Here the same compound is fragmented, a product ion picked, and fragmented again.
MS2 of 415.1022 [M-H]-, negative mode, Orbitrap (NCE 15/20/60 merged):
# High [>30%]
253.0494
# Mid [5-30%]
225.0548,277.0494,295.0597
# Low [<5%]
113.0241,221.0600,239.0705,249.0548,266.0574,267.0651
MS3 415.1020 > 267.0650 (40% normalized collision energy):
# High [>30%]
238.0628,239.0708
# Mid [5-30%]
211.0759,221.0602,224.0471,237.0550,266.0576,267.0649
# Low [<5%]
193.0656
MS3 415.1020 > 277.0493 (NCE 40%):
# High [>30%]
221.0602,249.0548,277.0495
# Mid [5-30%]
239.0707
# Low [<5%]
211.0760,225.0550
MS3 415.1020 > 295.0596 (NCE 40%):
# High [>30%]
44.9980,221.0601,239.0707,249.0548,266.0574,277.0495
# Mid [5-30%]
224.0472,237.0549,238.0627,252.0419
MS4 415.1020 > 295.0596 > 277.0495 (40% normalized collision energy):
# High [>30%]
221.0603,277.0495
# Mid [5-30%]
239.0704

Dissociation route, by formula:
C21H19O9- -(C5H8O5)-> C16H11O4-
C21H19O9- -(C4H10O5)-> C17H9O4-
C21H19O9- -(C4H8O4)-> C17H11O5- -(H2O)-> C17H9O4-
formula: C21H20O9
class: Anthraquinones
smiles: Cc1cc(OC2OC(CO)C(O)C(O)C2O)c2c(c1)C(=O)c1cccc(O)c1C2=O
name: Chrysophanein
reported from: Picramnia latifolia
